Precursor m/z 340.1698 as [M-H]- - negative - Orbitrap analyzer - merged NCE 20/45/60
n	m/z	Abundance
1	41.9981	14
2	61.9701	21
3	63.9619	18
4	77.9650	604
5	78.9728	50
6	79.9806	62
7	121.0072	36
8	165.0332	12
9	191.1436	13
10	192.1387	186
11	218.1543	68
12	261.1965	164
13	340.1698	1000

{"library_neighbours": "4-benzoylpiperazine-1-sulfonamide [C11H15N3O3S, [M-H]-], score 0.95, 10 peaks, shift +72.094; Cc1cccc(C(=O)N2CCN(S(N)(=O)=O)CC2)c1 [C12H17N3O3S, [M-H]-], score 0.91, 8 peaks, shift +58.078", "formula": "C16H27N3O3S", "precursor_ion": "C16H26N3O3S-", "groups": "amide; sulfonamide; piperazine", "name": "4-(3-methyladamantane-1-carbonyl)piperazine-1-sulfonamide", "smiles": "C1C2CC3CC1(C)CC(C(=O)N1CCN(S(N)(=O)=O)CC1)(C3)C2"}
